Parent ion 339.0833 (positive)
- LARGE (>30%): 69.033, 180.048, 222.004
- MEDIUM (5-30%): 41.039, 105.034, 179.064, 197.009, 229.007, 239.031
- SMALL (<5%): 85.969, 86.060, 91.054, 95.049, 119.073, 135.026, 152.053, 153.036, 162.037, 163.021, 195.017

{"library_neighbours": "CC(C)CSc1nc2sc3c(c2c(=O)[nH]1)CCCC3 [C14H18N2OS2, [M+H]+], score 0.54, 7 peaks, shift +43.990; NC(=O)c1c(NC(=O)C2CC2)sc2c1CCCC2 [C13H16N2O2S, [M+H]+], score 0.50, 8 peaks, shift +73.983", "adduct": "[M+H]+", "neutral_mass": "338.0759", "formula": "C15H18N2O3S2", "fragments": "222.004 C10H8NOS2+; 180.048 C9H10NOS+; 69.033 C4H5O+", "groups": "ester; amide; methoxy; thiophene", "smiles": "COC(=O)c1c(NC(=S)NC(=O)C2CC2)sc2c1CCCC2", "instrument": "Orbitrap ID-X", "collision_energy": "60% (normalized)"}
